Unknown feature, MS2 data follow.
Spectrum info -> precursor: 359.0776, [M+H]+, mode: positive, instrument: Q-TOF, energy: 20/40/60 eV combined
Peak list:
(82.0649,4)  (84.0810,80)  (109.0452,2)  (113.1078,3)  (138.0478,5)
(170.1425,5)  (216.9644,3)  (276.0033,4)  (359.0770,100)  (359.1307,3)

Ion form [M+H]+; neutral M computed as 359.0776 - 1.0073 = 358.0703.
Allowing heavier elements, C15H20BrFN2O2 fits at +3.1 ppm (RDBE 6).
Candidate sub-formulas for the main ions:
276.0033 C10H12BrFNO2+, loss of C5H9N
170.1425 C9H18N2O+, loss of C6H3BrFO
138.0478 C8H7FO+, loss of C7H14BrN2O
113.1078 C6H13N2+, loss of C9H8BrFO2
84.0810 C5H10N+, loss of C10H11BrFNO2; tetrahydropyridinium (piperidine type)
82.0649 C5H8N+, loss of C10H13BrFNO2
Pieces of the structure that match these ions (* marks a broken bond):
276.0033 *N(C)C(=O)C(C)Oc1ccc(F)cc1Br
170.1425 *C(C)C(=O)N(C)C1CCNCC1
138.0478 *c1cc(F)ccc1OC(*)C
113.1078 *N(C)C1CCNCC1
Conclusion: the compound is CC(Oc1ccc(F)cc1Br)C(=O)N(C)C1CCNCC1, formula C15H20BrFN2O2.
